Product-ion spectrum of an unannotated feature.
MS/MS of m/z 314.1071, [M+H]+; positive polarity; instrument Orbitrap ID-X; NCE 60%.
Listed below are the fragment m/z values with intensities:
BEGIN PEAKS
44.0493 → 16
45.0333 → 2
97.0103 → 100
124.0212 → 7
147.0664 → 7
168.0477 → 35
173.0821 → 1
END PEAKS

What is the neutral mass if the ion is [M+H]+? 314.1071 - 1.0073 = 313.0998 Da.
We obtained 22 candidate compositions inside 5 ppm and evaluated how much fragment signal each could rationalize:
C15H15N5OS +0.3 ppm, 100%
C7H17ClFN9S -0.6 ppm, 94%
C12H16FN5O2S -3.4 ppm, 100%
C14H19NO5S +4.6 ppm, 95%
C13H20N3O2PS -5.0 ppm, 95%
Fragment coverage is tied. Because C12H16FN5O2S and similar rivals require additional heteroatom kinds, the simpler C15H15N5OS is chosen (+0.3 ppm; RDBE 11).
Assign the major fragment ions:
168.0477 C8H10NOS+, loss of C7H6N4
147.0664 C7H7N4+, loss of C8H9NOS
124.0212 C6H6NS+, loss of C9H10N4O
97.0103 C5H5S+, loss of C10H11N5O
44.0493 C2H6N+, loss of C13H10N4OS
Annotation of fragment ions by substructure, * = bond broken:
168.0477 *CCNC(=O)Cc1ccsc1
147.0664 *n1ccc(-c2cnccn2)n1
97.0103 *Cc1ccsc1
Answer: C15H15N5OS, O=C(Cc1ccsc1)NCCn1ccc(-c2cnccn2)n1
